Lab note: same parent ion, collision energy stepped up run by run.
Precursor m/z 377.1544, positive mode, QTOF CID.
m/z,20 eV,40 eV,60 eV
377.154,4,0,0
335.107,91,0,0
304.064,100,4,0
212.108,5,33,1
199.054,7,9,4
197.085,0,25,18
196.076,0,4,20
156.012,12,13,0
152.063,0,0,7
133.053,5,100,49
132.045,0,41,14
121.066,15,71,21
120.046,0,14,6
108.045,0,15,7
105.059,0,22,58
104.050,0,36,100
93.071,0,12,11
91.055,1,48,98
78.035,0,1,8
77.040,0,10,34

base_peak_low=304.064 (C15H14NO4S+); base_peak_high=104.050 (C7H6N+)
1. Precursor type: [M+H]+
2. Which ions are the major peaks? 335.107 C16H19N2O4S+, 304.064 C15H14NO4S+, 212.108 C14H14NO+, 196.076 C13H10NO+, 156.012 C6H6NO2S+, 133.053 C8H7NO+, 132.045 C8H6NO+, 121.066 C8H9O+
3. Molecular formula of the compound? C19H24N2O4S
4. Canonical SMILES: Cc1cccc(OCC(=O)Nc2ccc(S(=O)(=O)N(C)C(C)C)cc2)c1
